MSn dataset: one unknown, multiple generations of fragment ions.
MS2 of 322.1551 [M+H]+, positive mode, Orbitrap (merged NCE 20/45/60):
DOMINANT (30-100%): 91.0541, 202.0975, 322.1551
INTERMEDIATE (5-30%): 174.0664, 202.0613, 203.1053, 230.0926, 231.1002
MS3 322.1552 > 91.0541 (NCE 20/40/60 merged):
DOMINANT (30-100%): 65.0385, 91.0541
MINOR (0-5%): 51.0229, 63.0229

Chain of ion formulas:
C19H20N3O2+ -(C12H13N3O2)-> C7H7+
Determine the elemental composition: C19H19N3O2. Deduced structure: CCn1ccnc(Nc2ccc(OCc3ccccc3)cc2)c1=O.
